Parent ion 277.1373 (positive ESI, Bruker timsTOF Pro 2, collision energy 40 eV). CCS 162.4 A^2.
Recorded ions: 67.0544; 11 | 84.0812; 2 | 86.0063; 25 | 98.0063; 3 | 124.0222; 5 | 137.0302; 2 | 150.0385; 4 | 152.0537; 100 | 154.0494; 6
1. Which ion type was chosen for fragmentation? [M+H]+
2. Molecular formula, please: C15H20N2OS
3. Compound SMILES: C1CCC(NC(=O)CC2C=CCC2)(c2nccs2)C1
